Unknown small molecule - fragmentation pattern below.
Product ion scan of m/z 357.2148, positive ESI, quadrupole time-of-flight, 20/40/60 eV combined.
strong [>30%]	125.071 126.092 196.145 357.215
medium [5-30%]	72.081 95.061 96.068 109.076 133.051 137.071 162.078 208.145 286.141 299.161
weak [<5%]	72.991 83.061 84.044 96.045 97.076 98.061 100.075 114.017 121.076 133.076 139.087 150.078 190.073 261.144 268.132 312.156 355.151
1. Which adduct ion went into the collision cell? [M+H]+
2. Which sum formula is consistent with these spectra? C17H24N8O
3. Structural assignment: CCN1CCOC(CNc2ncnc3c2cnn3C)C1c1cncn1C
